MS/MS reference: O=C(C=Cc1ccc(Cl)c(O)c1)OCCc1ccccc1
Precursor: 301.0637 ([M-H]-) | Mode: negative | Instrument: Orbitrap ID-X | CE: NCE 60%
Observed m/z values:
78.9584 40
89.0390 232 C7H5-
91.0546 23 C7H7-
117.0339 500 C8H5O-
150.9947 116 C8H4ClO-
152.0027 43 C8H5ClO-
153.0104 625 C8H6ClO-
161.0235 77 C9H5O3-
178.9896 123 C9H4ClO2-
197.0001 999 C9H6ClO3-
